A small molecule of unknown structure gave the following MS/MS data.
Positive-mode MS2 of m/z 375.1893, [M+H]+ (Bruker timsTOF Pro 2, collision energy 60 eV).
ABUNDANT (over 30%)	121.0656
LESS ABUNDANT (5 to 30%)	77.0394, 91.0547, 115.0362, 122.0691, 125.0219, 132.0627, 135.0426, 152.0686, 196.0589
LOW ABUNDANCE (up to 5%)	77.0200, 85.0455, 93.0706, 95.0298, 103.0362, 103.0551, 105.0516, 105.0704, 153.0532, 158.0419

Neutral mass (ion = [M+H]+): 375.1893 - 1.0073 = 374.1820 Da.
74 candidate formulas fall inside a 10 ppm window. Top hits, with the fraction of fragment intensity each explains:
C18H25F3N2O3 +0.8 ppm, 100%
C16H22N8O3 +1.4 ppm, 97%
C13H23FN8O4 -1.6 ppm, 100%
C14H24F2N8S +2.0 ppm, 100%
C15H26N4O7 +5.0 ppm, 97%
Fragments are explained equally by C18H25F3N2O3 and C13H23FN8O4; identified formula C18H25F3N2O3 (+0.8 ppm, RDBE 6).
Taking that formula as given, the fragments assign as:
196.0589 C7H9F3NO2+, loss of C11H17NO
152.0686 C6H9F3N+, loss of C12H17NO3
135.0426 C6H6F3+, loss of C12H20N2O3
132.0627 C6H8F2N+, loss of C12H18FNO3
115.0362 C3H6F3O+, loss of C15H20N2O2
Give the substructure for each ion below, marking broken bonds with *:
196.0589 *C(=O)N1CCC(O)(C(F)(F)F)CC1
152.0686 *N1CCC(*)(C(F)(F)F)CC1
The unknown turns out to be 4-hydroxy-N-[(2-methyl-4-propoxyphenyl)methyl]-4-(trifluoromethyl)piperidine-1-carboxamide; its formula is C18H25F3N2O3 and its SMILES is CCCOc1ccc(CNC(=O)N2CCC(O)(C(F)(F)F)CC2)c(C)c1.
